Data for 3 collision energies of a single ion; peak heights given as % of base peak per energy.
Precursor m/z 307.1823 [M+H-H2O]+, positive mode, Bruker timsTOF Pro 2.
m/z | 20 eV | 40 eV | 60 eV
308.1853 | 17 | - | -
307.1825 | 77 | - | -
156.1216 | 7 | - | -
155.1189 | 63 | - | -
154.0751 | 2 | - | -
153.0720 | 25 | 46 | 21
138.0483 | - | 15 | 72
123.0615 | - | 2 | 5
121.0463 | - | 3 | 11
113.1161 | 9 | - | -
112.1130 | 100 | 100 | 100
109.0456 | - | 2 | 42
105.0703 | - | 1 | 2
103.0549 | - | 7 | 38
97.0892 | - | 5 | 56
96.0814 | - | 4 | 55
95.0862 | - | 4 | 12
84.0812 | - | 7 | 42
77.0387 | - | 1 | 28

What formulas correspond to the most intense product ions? 155.1189 C8H15N2O+; 153.0720 C9H10FO+; 138.0483 C8H7FO+; 121.0463 C8H6F+; 112.1130 C7H14N+; 109.0456 C7H6F+; 97.0892 C6H11N+; 96.0814 C6H10N+
Composition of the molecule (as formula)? C17H25FN2O3
Connectivity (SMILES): CC(NC(=O)N1CCCC1C(C)(C)O)c1ccc(F)c(OC)c1
Identify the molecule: N-[1-(4-fluoro-3-methoxyphenyl)ethyl]-2-(2-hydroxypropan-2-yl)pyrrolidine-1-carboxamide
